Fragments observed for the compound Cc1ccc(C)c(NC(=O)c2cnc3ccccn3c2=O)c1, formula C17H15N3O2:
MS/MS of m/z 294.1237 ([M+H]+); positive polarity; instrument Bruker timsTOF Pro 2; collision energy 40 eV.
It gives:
	173.035 | 100
	105.045 | 82
	78.035 | 63
	276.114 | 3
	96.044 | 2
Ion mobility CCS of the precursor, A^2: 166.7
